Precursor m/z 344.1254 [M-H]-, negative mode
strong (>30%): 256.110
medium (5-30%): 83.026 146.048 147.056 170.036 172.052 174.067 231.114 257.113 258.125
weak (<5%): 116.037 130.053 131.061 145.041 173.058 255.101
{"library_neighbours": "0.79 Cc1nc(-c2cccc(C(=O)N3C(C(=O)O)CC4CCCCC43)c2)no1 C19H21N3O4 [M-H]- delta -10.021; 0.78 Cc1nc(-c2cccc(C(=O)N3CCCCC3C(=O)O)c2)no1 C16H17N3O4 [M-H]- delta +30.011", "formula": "C17H19N3O5", "smiles": "c1ccc(C(=O)N(CC(=O)O)C2CCOCC2)cc1-c1noc(C)n1", "name": "2-{1-[3-(5-methyl-1,2,4-oxadiazol-3-yl)phenyl]-N-(oxan-4-yl)formamido}acetic acid", "instrument": "Bruker timsTOF Pro 2", "collision_energy": "40 eV", "ccs": "191.1"}
